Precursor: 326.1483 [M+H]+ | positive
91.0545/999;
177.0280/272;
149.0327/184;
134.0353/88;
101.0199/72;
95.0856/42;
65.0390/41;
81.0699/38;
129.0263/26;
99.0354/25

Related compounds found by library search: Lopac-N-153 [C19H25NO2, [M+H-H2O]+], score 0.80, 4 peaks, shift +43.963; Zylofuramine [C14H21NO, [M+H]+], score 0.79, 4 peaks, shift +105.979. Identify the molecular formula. C16H18F3N3O. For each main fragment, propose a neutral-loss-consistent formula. 177.0280 C6H4F3N2O+; 149.0327 C5H4F3N2+; 91.0545 C7H7+. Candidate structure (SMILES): CC(CCc1ccccc1)NC(=O)Cn1ccc(C(F)(F)F)n1. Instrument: Bruker timsTOF Pro 2. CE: 60 eV. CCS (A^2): 170.5.
